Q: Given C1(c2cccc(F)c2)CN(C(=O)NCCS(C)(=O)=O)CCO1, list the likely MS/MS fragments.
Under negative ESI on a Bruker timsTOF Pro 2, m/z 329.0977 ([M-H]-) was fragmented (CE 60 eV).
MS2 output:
≤ 5 %	101.038; 119.031; 134.045; 137.047; 150.072
5–30 %	63.962; 95.031; 109.045; 134.040; 137.042
> 30 %	77.978; 93.002
CCS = 177.5
